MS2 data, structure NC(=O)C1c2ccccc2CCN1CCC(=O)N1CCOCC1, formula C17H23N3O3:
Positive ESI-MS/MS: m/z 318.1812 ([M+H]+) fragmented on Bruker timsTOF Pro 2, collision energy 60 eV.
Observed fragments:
(70.030, 84)(C3H4NO+) (105.071, 86)(C8H9+) (114.056, 164)(C5H8NO2+) (114.092, 32)(C6H12NO+) (117.058, 79)(C8H7N+) (117.071, 27)(C9H9+) (132.081, 1000)(C9H10N+) (142.087, 130)(C7H12NO2+)
Ion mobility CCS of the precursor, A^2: 176.2
